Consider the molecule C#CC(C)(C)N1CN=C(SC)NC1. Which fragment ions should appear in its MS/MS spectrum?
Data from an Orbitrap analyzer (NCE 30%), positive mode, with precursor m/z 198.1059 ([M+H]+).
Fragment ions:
major [> 30 %]: m/z 61.0104 / 103.0322
moderate [5–30 %]: m/z 74.0057 / 96.0806
minor [≤ 5 %]: m/z 67.0540 / 97.0105
